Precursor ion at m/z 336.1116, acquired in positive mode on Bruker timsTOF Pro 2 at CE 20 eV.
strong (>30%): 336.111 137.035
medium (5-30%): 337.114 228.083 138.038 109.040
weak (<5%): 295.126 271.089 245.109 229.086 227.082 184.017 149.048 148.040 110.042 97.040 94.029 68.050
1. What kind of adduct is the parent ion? [M+H]+
2. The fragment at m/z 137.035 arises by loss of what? C10H14ClNO
3. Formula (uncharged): C16H18ClN3O3
4. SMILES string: C(=O)(Cn1cccnc1=O)Nc1ccc(OCC(C)C)c(Cl)c1
